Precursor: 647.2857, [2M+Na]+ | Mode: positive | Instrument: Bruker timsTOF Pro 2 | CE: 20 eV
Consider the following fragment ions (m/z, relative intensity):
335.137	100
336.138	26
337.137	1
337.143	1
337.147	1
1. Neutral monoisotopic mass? 312.1474
2. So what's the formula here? C18H20N2O3
